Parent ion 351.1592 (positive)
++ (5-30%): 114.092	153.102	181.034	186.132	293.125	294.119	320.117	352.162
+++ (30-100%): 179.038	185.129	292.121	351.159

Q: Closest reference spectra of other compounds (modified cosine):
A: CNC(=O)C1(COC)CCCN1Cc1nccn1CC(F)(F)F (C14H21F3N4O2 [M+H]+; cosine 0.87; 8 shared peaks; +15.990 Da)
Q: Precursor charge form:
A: [M+H]+
Q: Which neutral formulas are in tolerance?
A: C12H20F2N6O4 (+1.5 ppm), C17H23ClN4O2 (+2.8 ppm), C15H27FN2O2S2 (+6.1 ppm); 67 CHNOPSFCl formulas within 10 ppm
Q: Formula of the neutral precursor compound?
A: C17H23ClN4O2
Q: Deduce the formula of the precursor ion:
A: C17H24ClN4O2+
Q: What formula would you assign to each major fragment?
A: 320.117 C16H19ClN3O2+, 292.121 C15H19ClN3O+, 185.129 C9H17N2O2+, 179.038 C9H8ClN2+, 153.102 C8H13N2O+, 114.092 C6H12NO+
Q: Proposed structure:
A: CNC(=O)C1(COC)CCCN1Cc1nc2ccc(Cl)cc2n1C
Q: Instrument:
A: Bruker timsTOF Pro 2
Q: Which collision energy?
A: 20 eV
Q: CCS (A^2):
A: 183.7
